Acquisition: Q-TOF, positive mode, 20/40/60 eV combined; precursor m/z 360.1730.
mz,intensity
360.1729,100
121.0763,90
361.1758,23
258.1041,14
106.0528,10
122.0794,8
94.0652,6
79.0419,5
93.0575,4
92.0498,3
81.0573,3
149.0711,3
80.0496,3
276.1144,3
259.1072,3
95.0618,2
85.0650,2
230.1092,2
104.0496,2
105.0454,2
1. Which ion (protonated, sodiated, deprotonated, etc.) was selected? [M+H]+
2. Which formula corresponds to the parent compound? C19H22FN3O3
3. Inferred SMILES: c1c(F)ccc(OCC2CCCO2)c1NC(=O)c1cc(N(C)C)ccn1
